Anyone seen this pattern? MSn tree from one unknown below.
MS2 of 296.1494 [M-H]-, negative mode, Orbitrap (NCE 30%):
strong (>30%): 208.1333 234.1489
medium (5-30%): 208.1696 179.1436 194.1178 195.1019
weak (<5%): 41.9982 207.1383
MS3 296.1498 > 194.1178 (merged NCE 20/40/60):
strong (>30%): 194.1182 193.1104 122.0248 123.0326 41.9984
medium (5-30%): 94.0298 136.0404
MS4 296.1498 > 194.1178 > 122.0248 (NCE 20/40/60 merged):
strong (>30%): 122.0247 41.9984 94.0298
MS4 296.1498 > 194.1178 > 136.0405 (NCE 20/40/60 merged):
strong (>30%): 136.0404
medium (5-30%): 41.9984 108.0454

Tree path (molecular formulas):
C15H22NO5- -(C4H6O3)-> C11H16NO2- -(C5H12)-> C6H4NO2-
C15H22NO5- -(C4H6O3)-> C11H16NO2- -(C4H10)-> C7H6NO2-
Q: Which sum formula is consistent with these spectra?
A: C15H23NO5
Q: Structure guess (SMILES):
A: CCCCCCC1=C(C)C(=O)N(C(C(=O)O)C(C)O)C1=O
Q: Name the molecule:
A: 2-(3-hexyl-4-methyl-2,5-dioxopyrrol-1-yl)-3-hydroxybutanoic acid
